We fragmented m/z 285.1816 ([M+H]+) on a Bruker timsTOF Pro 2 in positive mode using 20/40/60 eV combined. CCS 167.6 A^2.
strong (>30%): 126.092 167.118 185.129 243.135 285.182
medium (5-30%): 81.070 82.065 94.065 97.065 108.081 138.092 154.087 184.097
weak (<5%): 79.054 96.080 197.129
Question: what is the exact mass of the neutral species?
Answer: 284.1736
Question: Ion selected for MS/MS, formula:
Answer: C14H25N2O4+
Question: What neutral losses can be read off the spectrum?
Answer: C3H6 (propene) to 243.135
Question: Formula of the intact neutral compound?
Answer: C14H24N2O4
Question: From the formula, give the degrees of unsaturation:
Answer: 4
Question: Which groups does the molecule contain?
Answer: amide, pyrrolidine
Question: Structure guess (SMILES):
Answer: CNC(=O)C12CCOCC1CN(C(=O)COC(C)C)C2
Question: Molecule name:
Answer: (3aR,7aR)-N-methyl-2-[2-(propan-2-yloxy)acetyl]-octahydropyrano[3,4-c]pyrrole-7a-carboxamide
